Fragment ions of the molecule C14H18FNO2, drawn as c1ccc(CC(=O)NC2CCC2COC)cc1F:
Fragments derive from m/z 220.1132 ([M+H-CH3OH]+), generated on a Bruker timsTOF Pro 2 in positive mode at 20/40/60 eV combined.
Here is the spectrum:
(83.030;16)
(84.081;35) = C5H10N+
(89.039;3) = C7H5+
(109.045;100) = C7H6F+
(154.067;6) = C8H9FNO+
(220.114;23) = C13H15FNO+
